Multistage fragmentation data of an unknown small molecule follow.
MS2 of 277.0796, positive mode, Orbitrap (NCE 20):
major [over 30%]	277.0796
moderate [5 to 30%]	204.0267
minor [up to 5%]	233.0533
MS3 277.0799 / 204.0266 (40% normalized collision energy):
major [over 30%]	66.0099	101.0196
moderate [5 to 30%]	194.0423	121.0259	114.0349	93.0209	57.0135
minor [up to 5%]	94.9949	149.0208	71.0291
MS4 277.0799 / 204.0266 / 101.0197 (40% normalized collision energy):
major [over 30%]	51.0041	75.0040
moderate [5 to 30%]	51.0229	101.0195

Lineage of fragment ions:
C11H12F3N2O3+, minus C3H7NO gives C8H5F3NO2+
{"adduct": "[M+H]+", "formula": "C11H11F3N2O3", "smiles": "O=C(c1ccnc(OCC(F)(F)F)c1)N1CC(O)C1"}
